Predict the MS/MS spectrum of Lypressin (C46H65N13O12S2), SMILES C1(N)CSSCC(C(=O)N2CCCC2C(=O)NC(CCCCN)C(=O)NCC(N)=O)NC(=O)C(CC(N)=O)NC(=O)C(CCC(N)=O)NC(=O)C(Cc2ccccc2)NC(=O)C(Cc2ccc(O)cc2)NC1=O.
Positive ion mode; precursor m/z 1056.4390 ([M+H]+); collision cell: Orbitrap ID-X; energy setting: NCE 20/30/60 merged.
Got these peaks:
strong (>30%): 70.065 [C4H8N+] 84.080 120.080 [C8H10N+] 129.102 136.075 [C8H10NO+] 226.155 300.203 [C13H26N5O3+]
medium (5-30%): 84.044
